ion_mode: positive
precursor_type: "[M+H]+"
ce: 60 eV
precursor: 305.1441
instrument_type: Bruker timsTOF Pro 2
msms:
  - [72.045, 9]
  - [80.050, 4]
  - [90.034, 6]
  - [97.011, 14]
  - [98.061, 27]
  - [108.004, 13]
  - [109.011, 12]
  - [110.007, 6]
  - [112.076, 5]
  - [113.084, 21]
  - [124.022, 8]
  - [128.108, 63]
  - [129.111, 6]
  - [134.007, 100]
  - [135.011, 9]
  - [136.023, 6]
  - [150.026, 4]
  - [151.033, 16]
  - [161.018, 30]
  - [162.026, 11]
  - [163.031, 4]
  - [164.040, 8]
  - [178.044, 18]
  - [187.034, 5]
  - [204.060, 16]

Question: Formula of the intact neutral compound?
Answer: C15H20N4OS
Question: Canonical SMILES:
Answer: CC(C)(C)C(=O)NCCNc1cncc(-c2cccs2)n1
